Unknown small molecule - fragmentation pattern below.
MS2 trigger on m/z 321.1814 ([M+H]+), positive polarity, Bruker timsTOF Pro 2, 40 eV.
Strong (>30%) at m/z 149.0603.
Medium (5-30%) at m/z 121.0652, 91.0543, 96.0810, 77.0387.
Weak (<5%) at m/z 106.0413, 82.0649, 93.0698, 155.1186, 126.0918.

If [M+H]+ is correct, the neutral compound is 321.1814 - 1.0073 = 320.1741 Da.
Candidates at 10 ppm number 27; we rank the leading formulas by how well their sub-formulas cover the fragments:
C17H24N2O4 +1.6 ppm, 100%
C15H21FN6O -6.1 ppm, 100%
C13H20N8O2 +10.0 ppm, 100%
C17H25ClN4 -8.3 ppm, 99%
Peak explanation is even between C17H24N2O4 and C13H20N8O2. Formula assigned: C17H24N2O4 (+1.6 ppm, RDBE 7).
Product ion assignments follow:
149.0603 C9H9O2+, loss of C8H16N2O2
121.0652 C8H9O+, loss of C9H16N2O3
96.0810 C6H10N+, loss of C11H15NO4
91.0543 C7H7+, loss of C10H18N2O4
77.0387 C6H5+, loss of C11H20N2O4; phenyl
Hence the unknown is N(C)C(=O)CC1(O)CCCN(C(=O)c2ccc(C)c(OC)c2)C1, corresponding to C17H24N2O4.
No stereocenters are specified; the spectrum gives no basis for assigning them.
